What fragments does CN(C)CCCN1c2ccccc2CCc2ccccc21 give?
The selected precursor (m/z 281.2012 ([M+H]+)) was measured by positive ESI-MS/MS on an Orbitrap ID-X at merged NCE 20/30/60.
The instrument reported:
58.0649 = 65% <C3H8N+>; 86.0961 = 100% <C5H12N+>; 193.0889 = 6% <C14H11N+>; 208.1125 = 4% <C15H14N+>; 281.2019 = 11% <C19H25N2+>
